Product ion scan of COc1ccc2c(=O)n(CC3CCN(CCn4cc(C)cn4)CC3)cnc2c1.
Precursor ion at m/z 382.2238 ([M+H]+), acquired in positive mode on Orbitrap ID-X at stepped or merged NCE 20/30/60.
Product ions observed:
mz = [55.0540, 56.0492, 70.0648, 79.0538, 81.0695, 82.0648, 95.0726, 95.0851, 109.0757, 122.0962, 124.1118, 159.0551, 177.0658, 189.0659, 206.1650, 300.1705, 382.2237]
intensity = [3, 8, 2, 5, 11, 3, 5, 2, 16, 5, 93, 3, 4, 2, 100, 44, 39]
ion = ["C4H7+", "C3H6N+", "C4H8N+", "C6H7+", "C6H9+", "C5H8N+", "C6H9N+", "C7H11+", "C6H9N2+", "C8H12N+", "C8H14N+", "C9H7N2O+", "C9H9N2O2+", "C10H9N2O2+", "C12H20N3+", "C17H22N3O2+", "C21H28N5O2+"]
